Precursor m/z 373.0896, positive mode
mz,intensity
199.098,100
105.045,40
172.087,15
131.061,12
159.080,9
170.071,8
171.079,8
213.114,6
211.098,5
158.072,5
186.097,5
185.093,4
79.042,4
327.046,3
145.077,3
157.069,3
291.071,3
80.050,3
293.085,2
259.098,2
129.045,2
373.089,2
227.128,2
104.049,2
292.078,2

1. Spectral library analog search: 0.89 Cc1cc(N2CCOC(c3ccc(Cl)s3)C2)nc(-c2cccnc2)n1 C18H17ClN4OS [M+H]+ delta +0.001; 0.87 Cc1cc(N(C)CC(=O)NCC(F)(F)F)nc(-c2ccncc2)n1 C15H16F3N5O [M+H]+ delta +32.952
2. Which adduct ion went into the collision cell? [M+H]+
3. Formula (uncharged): C18H17ClN4OS
4. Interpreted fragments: 199.098 C11H11N4+; 172.087 C10H10N3+; 105.045 C6H5N2+
5. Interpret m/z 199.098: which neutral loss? C7H7ClOS
6. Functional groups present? pyridine; morpholine; thiophene; pyrimidine; aryl chloride
7. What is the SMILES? Cc1cc(N2CCOC(c3ccc(Cl)s3)C2)nc(-c2ccncc2)n1
8. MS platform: Bruker timsTOF Pro 2
9. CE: 60 eV
10. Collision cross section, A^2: 193.8
